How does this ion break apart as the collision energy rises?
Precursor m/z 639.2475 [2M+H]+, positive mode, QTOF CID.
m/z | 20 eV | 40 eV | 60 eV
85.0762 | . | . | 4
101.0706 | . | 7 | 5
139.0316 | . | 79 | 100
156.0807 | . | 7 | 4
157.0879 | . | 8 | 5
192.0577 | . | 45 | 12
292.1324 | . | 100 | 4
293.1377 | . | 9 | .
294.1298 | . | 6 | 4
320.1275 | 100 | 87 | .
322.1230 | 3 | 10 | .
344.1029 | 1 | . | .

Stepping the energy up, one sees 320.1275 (C15H19ClN5O+) lose its lead to 139.0316 (C8H8Cl+).
1. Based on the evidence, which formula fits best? C15H18ClN5O
2. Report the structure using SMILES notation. n1(Cc2ccc(Cl)cc2C)cc(CN2CCNC(=O)C2)nn1
